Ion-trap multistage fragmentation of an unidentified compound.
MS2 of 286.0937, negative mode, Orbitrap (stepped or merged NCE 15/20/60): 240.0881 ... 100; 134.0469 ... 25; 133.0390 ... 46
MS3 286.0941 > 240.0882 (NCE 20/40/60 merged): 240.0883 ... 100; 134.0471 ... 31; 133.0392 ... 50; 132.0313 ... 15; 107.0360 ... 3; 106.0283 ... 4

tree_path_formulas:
C13H12N5O3- -(CH2O2)-> C12H10N5O-
What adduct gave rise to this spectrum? [M+HCOO]-
Top-ranked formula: C12H11N5O
Give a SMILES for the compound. Oc1cccc(CNc2ncnc3nc[nH]c23)c1
